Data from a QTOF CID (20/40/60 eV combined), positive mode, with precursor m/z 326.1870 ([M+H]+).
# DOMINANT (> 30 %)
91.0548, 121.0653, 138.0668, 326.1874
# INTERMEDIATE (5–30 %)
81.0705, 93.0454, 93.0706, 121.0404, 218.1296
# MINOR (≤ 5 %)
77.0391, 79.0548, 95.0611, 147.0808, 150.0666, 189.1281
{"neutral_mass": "325.1790", "precursor_ion": "C19H24N3O2+", "fragments": "138.0668 C6H8N3O+; 121.0653 C8H9O+; 121.0404 C6H5N2O+; 93.0454 C5H5N2+; 91.0548 C7H7+", "formula": "C19H23N3O2", "rdbe": "10", "groups": "amide, methoxy, benzene ring", "smiles": "COc1ccccc1C1(CNC(=O)c2cnc(C)cn2)CCCC1"}
